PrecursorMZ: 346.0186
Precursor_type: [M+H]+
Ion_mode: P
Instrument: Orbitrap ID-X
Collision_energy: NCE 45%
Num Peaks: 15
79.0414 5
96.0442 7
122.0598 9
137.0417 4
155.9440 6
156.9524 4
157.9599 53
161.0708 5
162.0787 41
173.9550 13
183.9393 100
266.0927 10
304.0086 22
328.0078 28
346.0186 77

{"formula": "C15H12BrN3O2", "name": "5-BROMO-N-(2-OXO-1,2,3,4-TETRAHYDROQUINOLIN-6-YL)PYRIDINE-3-CARBOXAMIDE", "smiles": "O=C1CCc2cc(NC(=O)c3cncc(Br)c3)ccc2N1"}
